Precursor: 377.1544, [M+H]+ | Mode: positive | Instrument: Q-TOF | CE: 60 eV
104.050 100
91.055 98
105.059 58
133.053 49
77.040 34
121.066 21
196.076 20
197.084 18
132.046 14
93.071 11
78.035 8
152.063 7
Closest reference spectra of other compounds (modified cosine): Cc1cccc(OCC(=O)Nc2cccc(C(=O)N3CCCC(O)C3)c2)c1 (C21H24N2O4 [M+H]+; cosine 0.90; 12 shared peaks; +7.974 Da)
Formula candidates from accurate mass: C12H21F5N6S (+0.7 ppm), C19H24N2O4S (+3.8 ppm), C11H20N8O7 (+4.3 ppm), C19H25ClN4S (-4.6 ppm), C19H21FN2O5 (+9.8 ppm); 111 CHNOPSFCl formulas within 10 ppm
Best-fit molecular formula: C19H24N2O4S
Which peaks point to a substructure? 77.040 = phenyl
Predicted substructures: amide, sulfonamide, benzene ring
Annotated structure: Cc1cccc(OCC(=O)Nc2ccc(S(=O)(=O)N(C)C(C)C)cc2)c1
